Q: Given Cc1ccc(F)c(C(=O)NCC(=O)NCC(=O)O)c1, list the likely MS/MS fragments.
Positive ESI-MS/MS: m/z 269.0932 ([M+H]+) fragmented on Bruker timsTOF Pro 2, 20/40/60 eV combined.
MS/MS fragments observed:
strong (>30%): 109.0448 137.0397
medium (5-30%): 83.0276 85.0787 166.0679 194.0617 194.0702
weak (<5%): 89.0411 166.0653 166.0704 194.0564
